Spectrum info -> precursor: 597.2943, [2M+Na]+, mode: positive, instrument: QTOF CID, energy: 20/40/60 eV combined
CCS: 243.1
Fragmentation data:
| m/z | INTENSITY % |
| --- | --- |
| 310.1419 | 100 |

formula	C17H21NO3
